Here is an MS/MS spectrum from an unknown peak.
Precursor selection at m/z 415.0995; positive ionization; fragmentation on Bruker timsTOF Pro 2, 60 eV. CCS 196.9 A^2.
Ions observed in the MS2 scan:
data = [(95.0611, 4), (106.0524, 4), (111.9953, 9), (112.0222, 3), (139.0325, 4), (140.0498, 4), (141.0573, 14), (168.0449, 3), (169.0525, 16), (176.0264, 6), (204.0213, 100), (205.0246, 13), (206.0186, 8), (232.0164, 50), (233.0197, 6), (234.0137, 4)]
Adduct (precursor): [M+H]+
Neutral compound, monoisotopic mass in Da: 414.0917
Precursor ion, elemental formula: C20H20ClN4O2S+
Major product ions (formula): 232.0164 C12H7ClNO2+, 204.0213 C11H7ClNO+, 176.0264 C10H7ClN+, 141.0573 C10H7N+, 140.0498 C10H6N+, 111.9953 C5H3ClN+, 106.0524 C6H6N2+, 95.0611 C5H7N2+
The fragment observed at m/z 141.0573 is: C10H7N+
Precursor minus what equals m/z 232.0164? C8H13N3S
Neutral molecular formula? C20H19ClN4O2S
What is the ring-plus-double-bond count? 13
Can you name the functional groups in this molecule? amide; thioether; benzene ring; pyridine; pyrazole; aryl chloride
Suggested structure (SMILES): c1cc(Oc2ccc(C(=O)N3CCSCC3c3cnn(C)c3)cc2)ncc1Cl
